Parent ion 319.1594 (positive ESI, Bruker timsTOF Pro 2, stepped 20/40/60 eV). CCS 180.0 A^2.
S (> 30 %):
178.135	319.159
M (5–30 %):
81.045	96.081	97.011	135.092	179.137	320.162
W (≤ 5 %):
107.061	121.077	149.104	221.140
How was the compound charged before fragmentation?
[M+H]+
What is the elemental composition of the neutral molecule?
C16H22N4OS
Structure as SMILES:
CC(C(=O)NCc1cccs1)N1CCCC(c2ccn[nH]2)C1
